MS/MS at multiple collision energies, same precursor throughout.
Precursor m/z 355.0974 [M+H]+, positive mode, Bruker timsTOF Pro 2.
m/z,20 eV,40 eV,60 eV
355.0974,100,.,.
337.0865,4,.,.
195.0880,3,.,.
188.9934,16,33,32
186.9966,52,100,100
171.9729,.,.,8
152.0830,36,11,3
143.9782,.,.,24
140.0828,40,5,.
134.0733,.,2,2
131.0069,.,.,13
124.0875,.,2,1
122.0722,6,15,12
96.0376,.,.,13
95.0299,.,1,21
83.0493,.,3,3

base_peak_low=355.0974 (C15H17ClFN4O3+); base_peak_high=186.9966 (C8H5ClFO2+)
Question: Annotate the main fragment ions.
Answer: 186.9966 C8H5ClFO2+, 131.0069 C6H5ClF+, 96.0376 C6H5F+, 95.0299 C6H4F+
Question: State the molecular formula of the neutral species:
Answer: C15H16ClFN4O3
Question: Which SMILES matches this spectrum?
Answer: COc1cc(F)c(C(=O)NCC2CCOC2c2ncn[nH]2)c(Cl)c1
